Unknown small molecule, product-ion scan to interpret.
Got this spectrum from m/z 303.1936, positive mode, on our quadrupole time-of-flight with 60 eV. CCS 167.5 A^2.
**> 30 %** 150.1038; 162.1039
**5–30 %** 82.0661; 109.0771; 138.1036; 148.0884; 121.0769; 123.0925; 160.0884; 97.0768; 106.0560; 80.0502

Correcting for [M+H]+, the parent compound comes out at 303.1936 - 1.0073 = 302.1863 Da.
17 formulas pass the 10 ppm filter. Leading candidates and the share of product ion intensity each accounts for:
C15H22N6O +2.7 ppm, 97%
C13H27N4O2P -2.8 ppm, 77%
C12H26N6OS -8.5 ppm, 77%
Top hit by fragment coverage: C15H22N6O [+2.7 ppm, RDBE 8]
Interpretation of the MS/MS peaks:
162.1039 C9H12N3+, loss of C6H11N3O
150.1038 C8H12N3+, loss of C7H11N3O
148.0884 C8H10N3+, loss of C7H13N3O
138.1036 C7H12N3+, loss of C8H11N3O
121.0769 C7H9N2+, loss of C8H14N4O
109.0771 C6H9N2+, loss of C9H14N4O
82.0661 C5H8N+, loss of C10H15N5O
Cleavage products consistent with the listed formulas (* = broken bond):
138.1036 *N(*)c1nc(C)nc(C)c1C
121.0769 *c1nc(C)nc(C)c1C
Record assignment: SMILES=Cc1noc(C2CN(c3nc(C)nc(C)c3C)CCN2C)n1; formula=C15H22N6O
